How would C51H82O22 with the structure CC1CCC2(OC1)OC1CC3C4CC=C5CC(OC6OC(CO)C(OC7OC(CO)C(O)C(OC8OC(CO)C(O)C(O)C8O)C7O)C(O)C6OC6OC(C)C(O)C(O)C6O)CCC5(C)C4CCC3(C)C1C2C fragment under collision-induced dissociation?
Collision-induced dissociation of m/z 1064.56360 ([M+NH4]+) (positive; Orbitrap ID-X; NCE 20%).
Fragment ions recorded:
85.02818 <35>[C4H5O2+] 129.05441 <100>[C6H9O3+] 147.06506 <51>[C6H11O4+] 273.09683 <22> 309.11847 <62>[C12H21O9+] 415.32123 <50>[C27H43O3+]
